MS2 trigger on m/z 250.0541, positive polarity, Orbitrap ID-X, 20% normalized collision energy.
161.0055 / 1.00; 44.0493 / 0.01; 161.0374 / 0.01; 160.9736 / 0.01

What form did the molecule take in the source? [M+H]+. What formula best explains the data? C12H11NO3S. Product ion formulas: 161.0055 C9H5OS+. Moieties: carboxylic acid, amide, benzene ring, thiophene. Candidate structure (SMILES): CC(NC(=O)c1ccc2sccc2c1)C(=O)O.
